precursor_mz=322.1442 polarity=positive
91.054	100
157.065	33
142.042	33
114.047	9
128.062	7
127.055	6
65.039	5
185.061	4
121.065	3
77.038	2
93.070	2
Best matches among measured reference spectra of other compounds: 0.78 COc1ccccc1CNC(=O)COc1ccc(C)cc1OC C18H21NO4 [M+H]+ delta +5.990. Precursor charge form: [M+H]+. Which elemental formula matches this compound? C20H19NO3. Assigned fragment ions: 157.065 C11H9O+, 142.042 C10H6O+, 91.054 C7H7+. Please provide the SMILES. COc1ccc2cc(C(=O)NCc3ccccc3OC)ccc2c1. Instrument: Bruker timsTOF Pro 2. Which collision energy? 60 eV. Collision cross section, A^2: 180.0.
